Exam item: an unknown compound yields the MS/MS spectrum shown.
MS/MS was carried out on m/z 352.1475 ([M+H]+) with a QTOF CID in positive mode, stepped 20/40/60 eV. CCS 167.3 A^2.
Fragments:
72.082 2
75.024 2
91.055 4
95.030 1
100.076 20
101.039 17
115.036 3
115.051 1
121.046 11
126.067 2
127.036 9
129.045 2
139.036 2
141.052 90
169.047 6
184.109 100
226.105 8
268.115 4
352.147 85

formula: C17H19F2N3O3
name: 3-(2,3-difluorophenyl)-1-[(2R,6R)-2-methyl-6-(3-methyl-1,2,4-oxadiazol-5-yl)morpholin-4-yl]propan-1-one
smiles: Cc1noc(C2CN(C(=O)CCc3cccc(F)c3F)CC(C)O2)n1
